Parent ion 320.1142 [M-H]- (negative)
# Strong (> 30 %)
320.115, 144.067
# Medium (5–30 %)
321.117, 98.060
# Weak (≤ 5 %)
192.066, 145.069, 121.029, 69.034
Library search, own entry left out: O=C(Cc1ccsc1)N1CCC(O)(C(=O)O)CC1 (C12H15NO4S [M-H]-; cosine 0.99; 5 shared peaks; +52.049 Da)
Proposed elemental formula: C16H19NO6
Major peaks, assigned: 144.067 C6H10NO3-; 98.060 C5H8NO-
Write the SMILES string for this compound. O=C(Cc1ccc2c(c1)OCCO2)N1CCC(O)(C(=O)O)CC1
Instrument: Bruker timsTOF Pro 2
CE: 20/40/60 eV combined
CCS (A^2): 172.8
